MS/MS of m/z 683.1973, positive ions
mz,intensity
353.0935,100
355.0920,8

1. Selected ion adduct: [2M+Na]+
2. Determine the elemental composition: C17H18N2O3S
3. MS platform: Bruker timsTOF Pro 2
4. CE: 40 eV
5. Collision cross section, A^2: 258.5
